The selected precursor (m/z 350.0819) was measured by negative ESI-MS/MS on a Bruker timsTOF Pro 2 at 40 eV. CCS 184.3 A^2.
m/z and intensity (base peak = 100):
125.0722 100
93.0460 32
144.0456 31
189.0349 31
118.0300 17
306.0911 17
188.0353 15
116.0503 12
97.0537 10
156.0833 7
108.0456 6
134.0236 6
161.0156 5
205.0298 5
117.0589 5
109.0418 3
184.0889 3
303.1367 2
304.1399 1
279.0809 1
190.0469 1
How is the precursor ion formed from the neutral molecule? [M-H]-. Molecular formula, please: C15H17N3O5S. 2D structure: COCCn1cc(S(=O)(=O)N2CCc3cccc(C(=O)O)c32)cn1. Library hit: 1-{[1-(2-methoxyethyl)-1H-pyrazol-4-yl]sulfonyl}-2,3-dihydro-1H-indole-7-carboxylic acid.
